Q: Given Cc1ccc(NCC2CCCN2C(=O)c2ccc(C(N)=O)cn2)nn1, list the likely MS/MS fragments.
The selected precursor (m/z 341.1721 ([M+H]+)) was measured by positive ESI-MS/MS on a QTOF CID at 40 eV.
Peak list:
s (30-100%) | 122.0717 [C6H8N3+],176.1185 [C10H14N3+]
m (5-30%) | 121.0401 [C6H5N2O+],148.0872 [C8H10N3+],149.0350 [C7H5N2O2+],219.1251 [C11H15N4O+]
w (0-5%) | 95.0609 [C5H7N2+],110.0716 [C5H8N3+],134.0715 [C7H8N3+],162.1028 [C9H12N3+],178.0616 [C8H8N3O2+],341.1734 [C17H21N6O2+]
CCS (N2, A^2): 186.7
